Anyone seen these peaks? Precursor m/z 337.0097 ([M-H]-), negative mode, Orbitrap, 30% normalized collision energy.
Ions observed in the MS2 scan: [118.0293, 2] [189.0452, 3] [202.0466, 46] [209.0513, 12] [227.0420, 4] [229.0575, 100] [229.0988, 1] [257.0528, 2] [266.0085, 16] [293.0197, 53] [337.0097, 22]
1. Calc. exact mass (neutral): 338.0173
2. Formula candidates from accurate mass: C14H8F2N2O4S (-0.9 ppm), C9H20ClO5PS2 (-2.5 ppm), C7H14ClF2N4O3PS (-3.3 ppm); 67 CHNOPSFCl formulas within 5 ppm
3. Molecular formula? C14H8F2N2O4S
4. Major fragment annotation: 293.0197 C13H7F2N2O2S-; 266.0085 C12H6F2NO2S-
5. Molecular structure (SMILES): N#Cc1ccccc1S(=O)(=O)Nc1cc(F)c(F)cc1C(=O)O
